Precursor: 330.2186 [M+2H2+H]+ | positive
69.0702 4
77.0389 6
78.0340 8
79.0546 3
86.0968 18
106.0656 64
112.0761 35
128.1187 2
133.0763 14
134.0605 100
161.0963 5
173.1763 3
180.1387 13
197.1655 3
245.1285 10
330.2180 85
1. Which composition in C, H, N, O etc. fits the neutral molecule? C19H23N3O2
2. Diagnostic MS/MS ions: 77.0389 = phenyl
3. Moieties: amide, benzene ring, pyridine
4. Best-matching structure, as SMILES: CCCc1ccc(C(=O)NCCC(=O)NCc2ccncc2)cc1
5. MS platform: Bruker timsTOF Pro 2
6. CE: stepped 20/40/60 eV
7. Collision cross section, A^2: 186.6
